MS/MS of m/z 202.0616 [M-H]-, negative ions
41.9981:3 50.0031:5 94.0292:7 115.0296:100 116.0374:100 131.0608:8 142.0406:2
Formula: C10H9N3O2
Smiles: Cn1cc(-c2ncccc2C(=O)O)cn1
Instrument: Orbitrap ID-X
Collision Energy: NCE 60
